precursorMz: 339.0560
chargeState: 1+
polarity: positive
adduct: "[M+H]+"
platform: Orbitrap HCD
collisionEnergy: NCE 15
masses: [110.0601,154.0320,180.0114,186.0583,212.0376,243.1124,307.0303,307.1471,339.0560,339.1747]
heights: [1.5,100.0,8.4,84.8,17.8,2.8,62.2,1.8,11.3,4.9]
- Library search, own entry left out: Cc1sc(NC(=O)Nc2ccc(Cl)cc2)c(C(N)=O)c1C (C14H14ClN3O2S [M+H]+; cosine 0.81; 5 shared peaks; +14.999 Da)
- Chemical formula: C15H15ClN2O3S
- Structural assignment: COC(=O)c1c(NC(=O)Nc2cccc(Cl)c2)sc(C)c1C
